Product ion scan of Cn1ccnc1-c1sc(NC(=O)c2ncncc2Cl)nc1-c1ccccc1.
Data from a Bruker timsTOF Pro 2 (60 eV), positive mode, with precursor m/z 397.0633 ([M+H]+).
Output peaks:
m/z;Intensity;ion
283.0660;100;C14H11N4OS+
240.0483;33;
215.0646;20;
267.0343;19;C13H7N4OS+
255.0708;9;C13H11N4S+
180.0229;8;
147.0269;8;
214.0524;6;
